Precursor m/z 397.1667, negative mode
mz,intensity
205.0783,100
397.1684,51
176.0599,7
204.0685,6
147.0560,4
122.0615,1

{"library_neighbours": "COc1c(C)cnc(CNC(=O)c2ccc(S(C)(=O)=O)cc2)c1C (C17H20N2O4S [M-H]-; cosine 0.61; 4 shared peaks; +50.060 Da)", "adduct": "[M-H]-", "neutral_mass": "398.1743", "candidate_formulas": "C24H30OS2 (+0.4 ppm), C24H22N4O2 (-0.8 ppm), C16H31FN2O4S2 (+7.7 ppm), C18H30ClF3N2S (-7.7 ppm); 111 CHNOPSFCl formulas within 10 ppm", "formula": "C24H22N4O2", "rdbe": "16", "smiles": "COc1c(C)cnc(CNC(=O)c2cc(-c3ccncc3)nc3ccccc23)c1C", "instrument": "Bruker timsTOF Pro 2", "collision_energy": "20/40/60 eV combined", "ccs": "205.4"}
